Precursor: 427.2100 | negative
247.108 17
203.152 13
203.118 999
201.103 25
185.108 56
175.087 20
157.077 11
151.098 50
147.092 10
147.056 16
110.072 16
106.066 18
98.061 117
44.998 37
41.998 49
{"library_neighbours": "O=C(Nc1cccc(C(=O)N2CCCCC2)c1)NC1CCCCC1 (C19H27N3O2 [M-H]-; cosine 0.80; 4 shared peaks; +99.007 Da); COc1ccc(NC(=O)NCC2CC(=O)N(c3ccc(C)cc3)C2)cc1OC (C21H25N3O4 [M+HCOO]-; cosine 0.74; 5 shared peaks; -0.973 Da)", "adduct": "[M+HCOO]-", "candidate_formulas": "C20H26N6O2 (+0.2 ppm), C19H30N2O6 (+3.7 ppm), C18H31N4O3P (-4.1 ppm); 28 CHNOPSFCl formulas within 5 ppm", "formula": "C20H26N6O2", "fragments": "203.118 C12H15N2O-; 185.108 C12H13N2-; 151.098 C7H11N4-; 98.061 C5H8NO-; 41.998 CNO-", "diagnostic_ions": "41.998 = cyanate", "groups": "lactam; urea; benzene ring", "smiles": "Cc1nnc2n1CC(NC(=O)Nc1cccc(CN3CCCCC3=O)c1)CC2", "instrument": "Orbitrap ID-X", "collision_energy": "60% (normalized)"}
